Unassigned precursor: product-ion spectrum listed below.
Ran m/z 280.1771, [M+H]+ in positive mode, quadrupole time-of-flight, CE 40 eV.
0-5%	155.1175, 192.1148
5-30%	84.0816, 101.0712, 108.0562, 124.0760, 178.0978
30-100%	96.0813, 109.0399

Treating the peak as [M+H]+ leaves a neutral of 280.1771 - 1.0073 = 279.1698 Da.
Searched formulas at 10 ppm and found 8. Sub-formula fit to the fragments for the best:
C13H21N5O2 +1.1 ppm, 100%
C10H22FN5O3 -3.0 ppm, 37%
C8H22ClN9 +4.1 ppm, 94%
C11H20F3N5 +9.8 ppm, 48%
Selected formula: C13H21N5O2 (error +1.1 ppm, RDBE 6).
The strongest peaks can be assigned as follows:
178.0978 C9H12N3O+, loss of C4H10N2O
109.0399 C5H5N2O+, loss of C8H17N3O
108.0562 C5H6N3+, loss of C8H16N2O2
96.0813 C6H10N+, loss of C7H12N4O2
84.0816 C5H10N+, loss of C8H12N4O2; tetrahydropyridinium (piperidine type)
Matched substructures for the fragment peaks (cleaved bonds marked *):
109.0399 *C(=O)c1cn(C)cn1
96.0813 *CN1CCC(*)CC1
84.0816 *C1CCN(*)CC1
Output: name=1-methyl-N-{1-[(methylcarbamoyl)methyl]piperidin-4-yl}-1H-imidazole-4-carboxamide; formula=C13H21N5O2; smiles=C(C(=O)NC)N1CCC(NC(=O)c2cn(C)cn2)CC1
